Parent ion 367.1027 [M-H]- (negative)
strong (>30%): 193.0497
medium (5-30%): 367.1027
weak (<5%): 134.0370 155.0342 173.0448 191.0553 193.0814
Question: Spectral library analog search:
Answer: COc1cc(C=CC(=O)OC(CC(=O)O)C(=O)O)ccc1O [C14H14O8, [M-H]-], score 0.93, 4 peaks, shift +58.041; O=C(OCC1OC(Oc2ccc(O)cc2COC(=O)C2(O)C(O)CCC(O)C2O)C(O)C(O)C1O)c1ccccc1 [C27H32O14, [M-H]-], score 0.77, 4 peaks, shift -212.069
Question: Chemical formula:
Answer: C17H20O9
Question: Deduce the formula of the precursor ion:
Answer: C17H19O9-
Question: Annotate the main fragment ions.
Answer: 193.0497 C10H9O4-, 173.0448 C7H9O5-
Question: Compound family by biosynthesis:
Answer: Shikimates and Phenylpropanoids; Phenylpropanoids (C6-C3)
Question: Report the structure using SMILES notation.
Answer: Oc1ccc(C=CC(=O)OC2CC(O)(C(=O)O)CC(O)C2O)cc1OC
Question: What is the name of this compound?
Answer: 3-Feruloylquinic acid
Question: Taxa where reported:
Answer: Coffea canephora, Artemisia annua and 20 more
Question: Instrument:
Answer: Orbitrap ID-X
Question: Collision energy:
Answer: NCE 20
